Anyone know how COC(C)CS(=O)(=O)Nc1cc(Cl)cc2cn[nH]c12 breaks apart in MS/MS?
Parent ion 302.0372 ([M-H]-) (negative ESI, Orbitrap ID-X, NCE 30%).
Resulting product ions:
165.0093 100
166.0172 11
206.0484 3
228.9712 40
270.0105 78
302.0369 2
